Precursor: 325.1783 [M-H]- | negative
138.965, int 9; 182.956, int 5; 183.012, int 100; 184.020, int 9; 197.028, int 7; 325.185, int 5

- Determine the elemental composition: C17H22N6O
- RDB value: 10
- What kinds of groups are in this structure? tertiary amine; piperidine; furan
- Output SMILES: Cc1nnc2ccc(NCC(c3ccco3)N3CCCCC3)nn12
- Instrument: Orbitrap ID-X
- CE: 60% (normalized)
